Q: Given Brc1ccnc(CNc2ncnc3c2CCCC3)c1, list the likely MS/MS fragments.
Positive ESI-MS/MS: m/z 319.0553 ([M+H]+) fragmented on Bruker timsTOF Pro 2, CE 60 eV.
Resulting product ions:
90.034:32; 91.042:38; 107.061:17; 108.081:9; 116.934:8; 134.072:48; 135.092:45; 142.950:49; 148.088:43; 157.960:18; 162.103:27; 169.961:100
